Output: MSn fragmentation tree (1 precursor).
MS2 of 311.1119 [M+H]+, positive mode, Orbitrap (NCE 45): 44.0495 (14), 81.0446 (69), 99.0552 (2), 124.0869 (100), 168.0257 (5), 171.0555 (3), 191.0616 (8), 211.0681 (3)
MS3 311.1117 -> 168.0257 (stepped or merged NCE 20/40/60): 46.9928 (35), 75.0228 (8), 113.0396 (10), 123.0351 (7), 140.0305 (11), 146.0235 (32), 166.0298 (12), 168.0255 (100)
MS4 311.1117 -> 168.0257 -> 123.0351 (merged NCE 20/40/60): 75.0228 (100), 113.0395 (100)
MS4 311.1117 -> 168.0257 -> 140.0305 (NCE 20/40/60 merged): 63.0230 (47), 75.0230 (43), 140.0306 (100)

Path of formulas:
C14H14F3N4O+ -(C6H10FN3)-> C8H4F2NO+ -(CO)-> C7H4F2N+
- Give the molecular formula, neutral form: C14H13F3N4O
- Output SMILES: O=C(Nc1ccccc1C(F)(F)F)N1CCn2cncc2C1
- Proper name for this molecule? N-[2-(trifluoromethyl)phenyl]-5H,6H,7H,8H-imidazo[1,5-a]pyrazine-7-carboxamide
